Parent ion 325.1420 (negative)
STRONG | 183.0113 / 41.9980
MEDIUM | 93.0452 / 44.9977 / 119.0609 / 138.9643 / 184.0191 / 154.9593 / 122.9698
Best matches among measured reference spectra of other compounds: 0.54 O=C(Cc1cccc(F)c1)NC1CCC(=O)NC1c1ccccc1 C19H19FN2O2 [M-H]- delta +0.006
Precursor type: [M-H]-
Possible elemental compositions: C18H21F3O2 (-0.3 ppm), C16H18N6O2 (+0.5 ppm), C14H27ClO6 (-1.0 ppm), C13H27FN2O2S2 (-1.6 ppm), C11H21F3N6S (-2.4 ppm); 24 CHNOPSFCl formulas within 5 ppm
Provide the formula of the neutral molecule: C16H18N6O2
Which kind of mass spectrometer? Orbitrap ID-X
Energy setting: NCE 60%
